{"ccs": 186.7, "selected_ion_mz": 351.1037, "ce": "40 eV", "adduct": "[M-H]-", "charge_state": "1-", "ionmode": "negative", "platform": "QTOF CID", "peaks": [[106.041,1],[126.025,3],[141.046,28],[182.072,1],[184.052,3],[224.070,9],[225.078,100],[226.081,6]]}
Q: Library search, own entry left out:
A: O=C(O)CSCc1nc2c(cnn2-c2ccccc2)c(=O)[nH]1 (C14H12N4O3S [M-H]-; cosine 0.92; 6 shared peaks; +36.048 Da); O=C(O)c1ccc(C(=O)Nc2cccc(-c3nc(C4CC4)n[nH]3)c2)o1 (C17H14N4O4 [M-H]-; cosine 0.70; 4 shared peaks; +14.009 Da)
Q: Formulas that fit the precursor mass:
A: C17H16N6OS (+1.0 ppm), C9H20F4N6S2 (-4.9 ppm), C12H24F3O4PS (+7.0 ppm), C13H18F2N2O7 (+7.9 ppm); 103 CHNOPSFCl formulas within 10 ppm
Q: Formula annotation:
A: C17H16N6OS
Q: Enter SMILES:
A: Cc1nc(SCc2nc3c(cnn3-c3ccccc3)c(=O)[nH]2)[nH]c1C
